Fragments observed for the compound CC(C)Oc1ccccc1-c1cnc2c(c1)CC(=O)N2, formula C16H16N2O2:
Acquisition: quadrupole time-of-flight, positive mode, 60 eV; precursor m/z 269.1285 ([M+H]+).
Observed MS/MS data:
pic 103.0552 intensité 8 C8H7+;
pic 105.0453 intensité 7 C6H5N2+;
pic 115.0548 intensité 13 C9H7+;
pic 127.0548 intensité 100;
pic 133.0528 intensité 10;
pic 142.0657 intensité 7 C10H8N+;
pic 146.0608 intensité 14;
pic 152.0501 intensité 11 C11H6N+;
pic 153.0577 intensité 20 C11H7N+;
pic 154.0657 intensité 40 C11H8N+;
pic 155.0577 intensité 17;
pic 169.0767 intensité 15 C11H9N2+;
pic 170.0608 intensité 26 C11H8NO+;
pic 180.0470 intensité 7 C12H6NO+;
pic 182.0609 intensité 14 C12H8NO+;
pic 197.0715 intensité 77 C12H9N2O+
Ion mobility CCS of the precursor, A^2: 167.4
